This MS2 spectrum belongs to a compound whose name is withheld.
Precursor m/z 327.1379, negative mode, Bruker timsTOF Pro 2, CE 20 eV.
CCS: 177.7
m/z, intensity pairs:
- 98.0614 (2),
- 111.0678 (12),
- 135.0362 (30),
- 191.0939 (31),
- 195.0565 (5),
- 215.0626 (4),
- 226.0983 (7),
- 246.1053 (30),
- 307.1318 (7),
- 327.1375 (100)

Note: [M-H]- assumed; M = 327.1379 + 1.0073 = 328.1452 Da.
10 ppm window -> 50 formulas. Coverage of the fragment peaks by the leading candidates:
C16H17FN6O +1.2 ppm, 100%
C13H18F2N6O2 -2.3 ppm, 87%
C14H22FN4O2P -3.9 ppm, 87%
Of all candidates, C16H17FN6O explains the product ions best (+1.2 ppm, RDBE 11).
Breaking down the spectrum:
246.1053 C13H13FN3O-, loss of C3H3N3
226.0983 C13H12N3O-, loss of C3H4FN3
191.0939 C9H11N4O-, loss of C7H5FN2
135.0362 C7H4FN2-, loss of C9H12N4O
111.0678 C4H7N4-, loss of C12H9FN2O
Matched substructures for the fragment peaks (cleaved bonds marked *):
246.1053 *N(C)C(=O)C1CCN(c2ccc(C#N)cc2F)C1
226.0983 *c1cc(C#N)ccc1N1CCC(C(=O)N(*)C)C1
191.0939 *CCC(C*)C(=O)N(C)Cc1nnc[nH]1
135.0362 *N(*)c1ccc(C#N)cc1F
These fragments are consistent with 1-(4-cyano-2-fluorophenyl)-N-methyl-N-[(4H-1,2,4-triazol-3-yl)methyl]pyrrolidine-3-carboxamide, C16H17FN6O (CN(Cc1nnc[nH]1)C(=O)C1CCN(c2ccc(C#N)cc2F)C1).
